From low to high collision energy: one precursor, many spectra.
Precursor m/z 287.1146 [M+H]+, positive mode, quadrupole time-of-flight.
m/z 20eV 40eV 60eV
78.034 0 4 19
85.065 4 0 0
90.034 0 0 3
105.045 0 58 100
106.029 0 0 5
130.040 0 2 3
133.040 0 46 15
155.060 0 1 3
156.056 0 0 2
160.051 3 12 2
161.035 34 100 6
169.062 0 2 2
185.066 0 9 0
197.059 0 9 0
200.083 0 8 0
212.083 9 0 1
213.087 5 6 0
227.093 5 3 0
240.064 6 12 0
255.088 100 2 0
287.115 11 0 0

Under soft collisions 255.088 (C13H11N4O2+) leads; under hard collisions 105.045 (C6H5N2+) leads.
Question: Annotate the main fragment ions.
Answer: 255.088 C13H11N4O2+, 133.040 C7H5N2O+, 105.045 C6H5N2+
Question: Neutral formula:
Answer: C14H14N4O3
Question: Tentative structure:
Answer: COCC1(c2noc(-c3cccc4[nH]c(=O)[nH]c34)n2)CC1
